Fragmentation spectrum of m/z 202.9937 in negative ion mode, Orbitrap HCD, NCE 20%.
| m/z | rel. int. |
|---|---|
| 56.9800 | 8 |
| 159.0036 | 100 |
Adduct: [M-H]-
Formula: C7H9O3PS
Fragments: 159.0036 C6H8OPS-
